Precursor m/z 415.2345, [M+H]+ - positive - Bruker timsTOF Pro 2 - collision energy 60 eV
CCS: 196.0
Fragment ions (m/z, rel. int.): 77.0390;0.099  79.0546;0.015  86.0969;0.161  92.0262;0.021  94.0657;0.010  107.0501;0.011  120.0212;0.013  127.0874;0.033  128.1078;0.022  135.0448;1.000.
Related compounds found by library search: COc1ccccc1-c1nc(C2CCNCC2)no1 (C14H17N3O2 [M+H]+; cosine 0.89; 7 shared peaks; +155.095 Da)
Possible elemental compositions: C22H30N4O4 (+1.3 ppm), C19H31FN4O5 (-1.5 ppm), C19H34ClF3N2O2 (+2.7 ppm), C15H30ClF3N8 (+9.2 ppm); 83 CHNOPSFCl formulas within 10 ppm
Composition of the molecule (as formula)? C22H30N4O4
Which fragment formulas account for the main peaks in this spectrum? 127.0874 C6H11N2O+; 86.0969 C5H12N+; 77.0390 C6H5+
Write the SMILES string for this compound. CCC(C)C(NC(C)=O)C(=O)N1CCC(c2noc(-c3ccccc3OC)n2)CC1
